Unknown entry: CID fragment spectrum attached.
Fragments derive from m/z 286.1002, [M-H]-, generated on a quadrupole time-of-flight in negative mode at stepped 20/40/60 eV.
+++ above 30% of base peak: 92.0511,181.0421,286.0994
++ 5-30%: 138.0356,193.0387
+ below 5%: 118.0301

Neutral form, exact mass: 287.1070. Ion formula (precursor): C15H13FN3O2-. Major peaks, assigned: 181.0421 C8H6FN2O2-; 138.0356 C7H5FNO-; 118.0301 C7H4NO-; 92.0511 C6H6N-. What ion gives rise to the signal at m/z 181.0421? C8H6FN2O2-. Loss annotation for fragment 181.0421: C7H7N. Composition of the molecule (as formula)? C15H14FN3O2. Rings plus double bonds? 10. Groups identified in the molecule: amide, benzene ring, pyridine, aryl fluoride. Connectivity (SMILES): NC(=O)c1cc(F)cc(C(=O)NCCc2ccccn2)c1. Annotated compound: 5-fluoro-N1-[2-(pyridin-2-yl)ethyl]benzene-1,3-dicarboxamide.
